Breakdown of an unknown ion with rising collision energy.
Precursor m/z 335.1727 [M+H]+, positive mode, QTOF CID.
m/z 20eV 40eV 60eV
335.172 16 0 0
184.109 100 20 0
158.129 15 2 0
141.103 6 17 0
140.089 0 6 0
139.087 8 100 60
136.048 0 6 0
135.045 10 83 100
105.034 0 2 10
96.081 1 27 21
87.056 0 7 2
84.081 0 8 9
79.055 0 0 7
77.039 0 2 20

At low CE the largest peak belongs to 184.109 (C8H14N3O2+); by high CE, 135.045 (C8H7O2+) is largest.
{"formula": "C16H22N4O4", "smiles": "NC(=O)CN1CCC(NC(=O)NCc2ccc3c(c2)OCO3)CC1"}
